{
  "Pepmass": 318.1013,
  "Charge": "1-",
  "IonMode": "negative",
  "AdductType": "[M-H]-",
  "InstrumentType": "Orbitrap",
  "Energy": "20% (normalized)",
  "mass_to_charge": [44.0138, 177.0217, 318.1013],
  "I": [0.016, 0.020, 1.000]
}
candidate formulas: C11H23F2NO3S2 (-0.5 ppm), C16H18ClN3O2 (-0.6 ppm), C8H20Cl2FN7O (-1.5 ppm), C9H18ClN9S (-2.7 ppm); 23 CHNOPSFCl formulas within 5 ppm
formula: C16H18ClN3O2
smiles: CC1COCCN(C(=O)c2cc(-c3ccccc3Cl)n[nH]2)C1
